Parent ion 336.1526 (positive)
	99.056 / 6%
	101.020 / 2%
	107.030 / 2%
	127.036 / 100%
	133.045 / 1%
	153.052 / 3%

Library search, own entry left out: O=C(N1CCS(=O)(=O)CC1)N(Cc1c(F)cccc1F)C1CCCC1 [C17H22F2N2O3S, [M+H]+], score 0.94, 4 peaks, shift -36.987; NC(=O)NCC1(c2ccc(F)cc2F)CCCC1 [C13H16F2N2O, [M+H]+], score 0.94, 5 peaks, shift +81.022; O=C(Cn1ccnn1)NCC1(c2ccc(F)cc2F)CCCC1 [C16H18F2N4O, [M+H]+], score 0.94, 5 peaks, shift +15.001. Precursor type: [M+H]+. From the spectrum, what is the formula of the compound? C17H19F2N3O2. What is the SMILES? CCc1nnc(CNC(=O)C2(c3cc(F)cc(F)c3)CCCC2)o1. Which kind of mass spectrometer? Bruker timsTOF Pro 2. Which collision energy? 60 eV. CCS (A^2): 179.9.
